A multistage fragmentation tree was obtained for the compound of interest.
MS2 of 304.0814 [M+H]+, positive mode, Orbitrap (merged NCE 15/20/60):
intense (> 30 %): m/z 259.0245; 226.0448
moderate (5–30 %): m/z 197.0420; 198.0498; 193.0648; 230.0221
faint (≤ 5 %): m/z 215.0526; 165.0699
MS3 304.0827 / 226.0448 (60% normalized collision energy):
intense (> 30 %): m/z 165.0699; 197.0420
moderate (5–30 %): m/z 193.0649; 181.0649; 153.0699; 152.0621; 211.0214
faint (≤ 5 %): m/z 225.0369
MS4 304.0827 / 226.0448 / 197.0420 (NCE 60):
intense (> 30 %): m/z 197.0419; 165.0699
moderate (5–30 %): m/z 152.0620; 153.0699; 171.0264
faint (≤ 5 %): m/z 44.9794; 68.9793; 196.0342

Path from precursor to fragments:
C16H18NOS2+, minus C2H8NS gives C14H10OS+, minus CHO gives C13H9S+
MolecularFormula: C16H17NOS2
Canonical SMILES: Cc1sc(CN(C)C)c2c1C(=O)c1ccccc1CS2
